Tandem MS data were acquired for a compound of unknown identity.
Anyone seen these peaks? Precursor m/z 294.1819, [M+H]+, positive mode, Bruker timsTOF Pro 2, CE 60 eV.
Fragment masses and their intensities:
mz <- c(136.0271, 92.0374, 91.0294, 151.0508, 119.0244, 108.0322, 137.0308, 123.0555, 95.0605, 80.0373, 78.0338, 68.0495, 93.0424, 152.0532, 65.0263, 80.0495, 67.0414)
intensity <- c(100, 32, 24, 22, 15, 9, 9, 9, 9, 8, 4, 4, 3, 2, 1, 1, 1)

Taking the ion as [M+H]+, the neutral mass is 294.1819 - 1.0073 = 293.1746 Da.
13 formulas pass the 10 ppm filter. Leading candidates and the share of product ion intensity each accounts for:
C15H23N3O3 +2.3 ppm, 95%
C9H24N7O2P +5.8 ppm, 21%
C13H20FN7 -6.1 ppm, 32%
C8H20FN9O2 +7.6 ppm, 65%
Formula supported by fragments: C15H23N3O3, +2.3 ppm, RDBE 6.
Explained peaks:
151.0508 C7H7N2O2+, loss of C8H17NO
136.0271 C6H4N2O2+, loss of C9H20NO
123.0555 C6H7N2O+, loss of C9H17NO2
119.0244 C6H3N2O+, loss of C9H21NO2
108.0322 C5H4N2O+, loss of C10H20NO2
95.0605 C5H7N2+, loss of C10H17NO3
92.0374 C5H4N2+, loss of C10H20NO3
91.0294 C5H3N2+, loss of C10H21NO3
80.0373 C4H4N2+, loss of C11H20NO3
Give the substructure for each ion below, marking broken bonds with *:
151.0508 *C(=O)Nc1cccnc1OC
136.0271 *Oc1ncccc1NC(*)=O
123.0555 *Nc1cccnc1OC
119.0244 *C(=O)Nc1cccnc1*
Result: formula C15H23N3O3, SMILES COc1ncccc1NC(=O)N1CCCOC(C(C)C)C1
